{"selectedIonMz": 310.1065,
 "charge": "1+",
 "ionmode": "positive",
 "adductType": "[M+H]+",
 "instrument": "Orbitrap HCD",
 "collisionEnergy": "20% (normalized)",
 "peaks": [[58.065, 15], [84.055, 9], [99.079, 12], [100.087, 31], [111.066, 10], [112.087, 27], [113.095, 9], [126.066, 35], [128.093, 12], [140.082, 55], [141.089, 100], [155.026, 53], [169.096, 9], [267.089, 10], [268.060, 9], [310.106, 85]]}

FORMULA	C13H16ClN5O2
SMILES	CCCn1nnnc1NC(=O)COc1ccc(Cl)cc1C
NAME	2-(4-Chloro-2-methyl-phenoxy)-N-(1-propyl-1H-tetrazol-5-yl)-acetamide
